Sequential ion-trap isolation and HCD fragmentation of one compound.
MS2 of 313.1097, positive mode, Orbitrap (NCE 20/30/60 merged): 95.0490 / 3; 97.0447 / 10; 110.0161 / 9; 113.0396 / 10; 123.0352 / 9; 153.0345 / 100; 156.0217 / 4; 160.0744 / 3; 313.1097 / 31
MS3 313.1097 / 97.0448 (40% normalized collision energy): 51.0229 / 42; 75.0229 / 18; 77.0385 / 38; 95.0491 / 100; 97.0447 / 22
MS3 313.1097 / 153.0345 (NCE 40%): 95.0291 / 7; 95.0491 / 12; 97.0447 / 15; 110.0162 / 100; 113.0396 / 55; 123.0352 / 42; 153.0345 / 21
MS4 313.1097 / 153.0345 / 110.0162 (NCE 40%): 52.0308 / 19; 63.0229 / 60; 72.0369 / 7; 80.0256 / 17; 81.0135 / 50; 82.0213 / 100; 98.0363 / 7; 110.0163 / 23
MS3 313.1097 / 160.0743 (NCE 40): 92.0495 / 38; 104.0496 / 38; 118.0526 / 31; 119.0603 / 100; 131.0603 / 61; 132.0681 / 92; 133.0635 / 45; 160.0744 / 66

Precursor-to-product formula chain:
C16H14FN4O2+, minus C10H8N4O2 gives C6H6F+
C16H14FN4O2+, minus C8H8N4 gives C8H6FO2+, minus C2H3O gives C6H3FO+
C16H14FN4O2+, minus C8H6FO2 gives C8H8N4+
Which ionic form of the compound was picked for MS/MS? [M+H]+
Formula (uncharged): C16H13FN4O2
Structural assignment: COc1ccc(F)cc1C(=O)Nc1cccc(-c2ncn[nH]2)c1
